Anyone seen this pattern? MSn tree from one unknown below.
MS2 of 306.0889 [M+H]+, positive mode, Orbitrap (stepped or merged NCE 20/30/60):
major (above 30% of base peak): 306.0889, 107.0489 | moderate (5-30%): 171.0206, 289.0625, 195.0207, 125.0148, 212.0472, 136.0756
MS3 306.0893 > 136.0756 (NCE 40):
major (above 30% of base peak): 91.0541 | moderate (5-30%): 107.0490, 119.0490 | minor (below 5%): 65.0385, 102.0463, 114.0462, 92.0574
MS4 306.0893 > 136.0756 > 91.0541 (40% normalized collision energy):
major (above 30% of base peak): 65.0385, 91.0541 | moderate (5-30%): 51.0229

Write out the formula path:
C16H17ClNO3+ -(C8H7ClO2)-> C8H10NO+ -(CH3NO)-> C7H7+
{"formula": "C16H16ClNO3", "class": "Benzazepines", "smiles": "Oc1ccc(C2CNCCc3c2cc(O)c(O)c3Cl)cc1", "name": "fenoldopam"}
